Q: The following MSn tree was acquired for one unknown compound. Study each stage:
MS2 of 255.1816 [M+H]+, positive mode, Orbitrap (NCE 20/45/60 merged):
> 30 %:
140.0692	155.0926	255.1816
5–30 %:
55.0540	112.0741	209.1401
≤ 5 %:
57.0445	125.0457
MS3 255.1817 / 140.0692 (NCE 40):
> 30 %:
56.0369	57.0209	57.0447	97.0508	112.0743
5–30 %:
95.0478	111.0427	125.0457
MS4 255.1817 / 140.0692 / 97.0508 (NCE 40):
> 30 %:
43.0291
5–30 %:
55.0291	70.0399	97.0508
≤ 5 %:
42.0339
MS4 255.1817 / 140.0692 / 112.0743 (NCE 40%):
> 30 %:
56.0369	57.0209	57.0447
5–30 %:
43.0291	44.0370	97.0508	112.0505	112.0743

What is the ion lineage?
C12H23N4O2+, minus C7H15O gives C5H8N4O+, minus C2H3O gives C3H5N4+
C12H23N4O2+, minus C7H15O gives C5H8N4O+, minus CO gives C4H8N4+
Provide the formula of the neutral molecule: C12H22N4O2. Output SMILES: CCCCC(CO)Nc1nc(NC)ncc1OC. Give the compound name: Interferon receptor agonist.
